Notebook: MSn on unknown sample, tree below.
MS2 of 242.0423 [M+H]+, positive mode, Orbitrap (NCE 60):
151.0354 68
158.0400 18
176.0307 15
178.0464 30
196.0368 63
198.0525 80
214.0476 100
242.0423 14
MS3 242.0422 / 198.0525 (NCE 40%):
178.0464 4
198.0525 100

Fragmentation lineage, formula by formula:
C11H7F3NO2+, minus CO2 gives C10H7F3N+
{"formula": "C11H6F3NO2", "smiles": "c1ncc2c(C(F)(F)F)cccc2c1C(=O)O"}
